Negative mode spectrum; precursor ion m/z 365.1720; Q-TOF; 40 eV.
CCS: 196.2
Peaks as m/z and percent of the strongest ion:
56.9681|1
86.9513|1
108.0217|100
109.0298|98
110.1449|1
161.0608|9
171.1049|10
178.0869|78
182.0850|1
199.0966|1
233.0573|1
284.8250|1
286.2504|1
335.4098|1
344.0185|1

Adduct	[M+HCOO]-
Formula	C17H24N2O4
Name	1-[2-(2,3-dihydro-1,4-benzodioxin-2-yl)ethyl]-3-[(1r,3r)-3-ethoxycyclobutyl]urea
Smiles	c1cccc2c1OC(CCNC(=O)NC1CC(OCC)C1)CO2
